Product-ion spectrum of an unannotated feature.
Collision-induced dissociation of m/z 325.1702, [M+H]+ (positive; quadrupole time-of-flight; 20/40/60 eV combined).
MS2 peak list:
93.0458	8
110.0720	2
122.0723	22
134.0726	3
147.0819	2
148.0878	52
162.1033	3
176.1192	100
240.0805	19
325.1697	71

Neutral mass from [M+H]+: 325.1702 - 1.0073 = 324.1629 Da.
32 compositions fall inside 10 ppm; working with C15H24N4O2S (+2.9 ppm; RDBE 6).
Observed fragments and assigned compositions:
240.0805 C10H14N3O2S+, loss of C5H11N
176.1192 C10H14N3+, loss of C5H11NO2S
148.0878 C8H10N3+, loss of C7H15NO2S
134.0726 C7H8N3+, loss of C8H17NO2S
122.0723 C6H8N3+, loss of C9H17NO2S
93.0458 C5H5N2+, loss of C10H20N2O2S
So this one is N-cyclopentyl-1-(4-methylpyrimidin-2-yl)piperidine-3-sulfonamide, C15H24N4O2S, with SMILES Cc1ccnc(N2CCCC(S(=O)(=O)NC3CCCC3)C2)n1.
